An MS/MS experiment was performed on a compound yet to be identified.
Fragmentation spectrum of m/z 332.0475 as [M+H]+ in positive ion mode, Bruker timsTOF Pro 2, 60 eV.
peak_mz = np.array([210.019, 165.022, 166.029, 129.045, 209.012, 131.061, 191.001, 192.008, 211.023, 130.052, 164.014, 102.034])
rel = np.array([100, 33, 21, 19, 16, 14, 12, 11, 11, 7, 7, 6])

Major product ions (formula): 209.012 C9H6ClN2O2+; 191.001 C9H4ClN2O+; 131.061 C8H7N2+; 129.045 C8H5N2+. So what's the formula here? C12H14ClN3O4S. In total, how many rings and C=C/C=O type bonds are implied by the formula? 7. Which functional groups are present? ester, sulfonamide, pyridine, aryl chloride. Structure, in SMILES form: CCOC(=O)c1c(Cl)c2ncc(S(=O)(=O)NC)cc2n1C.
